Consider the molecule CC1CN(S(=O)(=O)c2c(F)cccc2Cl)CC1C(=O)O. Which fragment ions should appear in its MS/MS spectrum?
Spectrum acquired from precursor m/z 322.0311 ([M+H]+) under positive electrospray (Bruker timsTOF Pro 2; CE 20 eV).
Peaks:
strong (>30%): 276.027 304.021
medium (5-30%): 192.953 224.064
weak (<5%): 82.065 222.049 322.031
